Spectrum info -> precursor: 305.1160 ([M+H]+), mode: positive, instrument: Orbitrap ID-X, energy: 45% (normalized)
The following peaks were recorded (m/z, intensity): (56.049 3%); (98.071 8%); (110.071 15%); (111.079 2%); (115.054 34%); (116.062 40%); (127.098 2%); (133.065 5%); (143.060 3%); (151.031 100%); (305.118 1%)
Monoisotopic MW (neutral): 304.1091. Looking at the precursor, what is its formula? C15H18ClN4O+. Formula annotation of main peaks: 151.031 C9H8Cl+, 116.062 C9H8+, 115.054 C9H7+. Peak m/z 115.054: C9H7+. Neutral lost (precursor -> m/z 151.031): C6H10N4O. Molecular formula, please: C15H17ClN4O. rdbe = 9. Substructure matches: amide, benzene ring, aryl chloride. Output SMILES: Cc1nnc(CNC(=O)C2(c3ccc(Cl)cc3)CC2)n1C.
